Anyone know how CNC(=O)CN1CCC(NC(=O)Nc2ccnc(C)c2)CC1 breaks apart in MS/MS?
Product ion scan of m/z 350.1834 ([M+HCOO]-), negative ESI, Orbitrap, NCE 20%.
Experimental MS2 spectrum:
(196.1085, 100) (107.0610, 32) (41.9981, 32) (304.1777, 14) (139.0871, 13) (44.9977, 3)
